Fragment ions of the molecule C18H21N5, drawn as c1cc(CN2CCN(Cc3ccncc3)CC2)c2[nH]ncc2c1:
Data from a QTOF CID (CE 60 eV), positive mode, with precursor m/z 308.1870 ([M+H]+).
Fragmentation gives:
+++ [> 30 %]	131.061 [C8H7N2+]
++ [5–30 %]	77.039 [C6H5+]; 103.055; 104.050 [C7H6N+]
+ [≤ 5 %]	102.047
Collision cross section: 177.6
